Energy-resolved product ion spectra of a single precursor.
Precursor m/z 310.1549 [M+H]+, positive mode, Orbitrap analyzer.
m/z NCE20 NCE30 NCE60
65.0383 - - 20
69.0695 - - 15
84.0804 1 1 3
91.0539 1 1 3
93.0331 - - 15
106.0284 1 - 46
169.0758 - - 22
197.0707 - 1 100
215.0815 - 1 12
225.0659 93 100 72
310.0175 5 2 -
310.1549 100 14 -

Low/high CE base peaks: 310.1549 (C18H20N3O2+) / 197.0707 (C12H9N2O+).
Q: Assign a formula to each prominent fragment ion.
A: 225.0659 C13H9N2O2+, 215.0815 C12H11N2O2+, 197.0707 C12H9N2O+, 169.0758 C11H9N2+, 106.0284 C6H4NO+, 93.0331 C6H5O+, 69.0695 C5H9+, 65.0383 C5H5+
Q: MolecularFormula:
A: C18H19N3O2
Q: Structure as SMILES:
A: N(C(=O)c1ccncc1)c1cccc(C(=O)N2CCCCC2)c1
